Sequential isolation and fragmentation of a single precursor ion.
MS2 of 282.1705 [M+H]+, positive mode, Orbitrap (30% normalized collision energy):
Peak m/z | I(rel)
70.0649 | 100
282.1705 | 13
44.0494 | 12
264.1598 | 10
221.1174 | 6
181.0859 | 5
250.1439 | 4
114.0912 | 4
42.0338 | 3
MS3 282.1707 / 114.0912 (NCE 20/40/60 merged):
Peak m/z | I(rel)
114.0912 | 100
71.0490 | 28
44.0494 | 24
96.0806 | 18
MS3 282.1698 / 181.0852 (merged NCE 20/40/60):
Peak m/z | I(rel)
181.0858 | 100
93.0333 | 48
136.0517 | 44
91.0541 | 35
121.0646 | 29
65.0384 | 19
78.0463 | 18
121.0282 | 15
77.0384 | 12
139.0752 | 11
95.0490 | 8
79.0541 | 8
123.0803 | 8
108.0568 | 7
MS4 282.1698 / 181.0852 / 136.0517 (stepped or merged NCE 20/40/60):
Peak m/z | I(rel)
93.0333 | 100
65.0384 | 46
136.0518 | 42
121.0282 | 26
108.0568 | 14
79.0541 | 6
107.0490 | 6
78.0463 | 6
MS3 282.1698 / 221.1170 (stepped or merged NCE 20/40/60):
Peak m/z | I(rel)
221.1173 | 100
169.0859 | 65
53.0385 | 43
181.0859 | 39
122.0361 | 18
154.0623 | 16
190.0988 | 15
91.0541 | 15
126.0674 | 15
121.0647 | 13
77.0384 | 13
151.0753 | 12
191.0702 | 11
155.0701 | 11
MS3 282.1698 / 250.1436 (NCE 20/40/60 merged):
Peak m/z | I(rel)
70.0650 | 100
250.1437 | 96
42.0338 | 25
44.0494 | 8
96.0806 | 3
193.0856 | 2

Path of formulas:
C15H24NO4+, minus C9H12O3 gives C6H12NO+
C15H24NO4+, minus C5H11NO gives C10H13O3+, minus C2H5O gives C8H8O2+
C15H24NO4+, minus C2H7NO gives C13H17O3+
C15H24NO4+, minus CH4O gives C14H20NO3+
formula: C15H23NO4
smiles: COc1cc(OC)c(C2CCN(C)CC2O)c(OC)c1
